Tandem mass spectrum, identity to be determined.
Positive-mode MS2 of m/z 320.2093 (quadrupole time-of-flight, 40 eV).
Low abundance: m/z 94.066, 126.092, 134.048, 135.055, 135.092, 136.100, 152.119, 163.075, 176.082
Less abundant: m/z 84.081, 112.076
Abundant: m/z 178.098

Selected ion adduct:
[M+H]+
Provide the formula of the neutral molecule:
C16H25N5O2
SMILES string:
CNC(=O)C1CCN(C(=O)NCc2ccnc(N(C)C)c2)CC1
